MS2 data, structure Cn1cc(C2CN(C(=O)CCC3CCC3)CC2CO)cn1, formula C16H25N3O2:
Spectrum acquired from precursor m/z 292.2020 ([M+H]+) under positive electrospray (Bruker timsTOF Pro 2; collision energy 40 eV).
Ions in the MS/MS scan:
strong (>30%): 95.0612 [C5H7N2+] 121.0766 [C7H9N2+] 135.0923 [C8H11N2+] 147.0924 [C9H11N2+] 153.1028 [C8H13N2O+] 182.1292 [C9H16N3O+]
medium (5-30%): 83.0614 [C4H7N2+] 94.0657 [C6H8N+] 106.0658 [C7H8N+] 132.0687 [C8H8N2+] 133.0764 [C8H9N2+] 164.1187 [C9H14N3+]
Collision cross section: 176.7
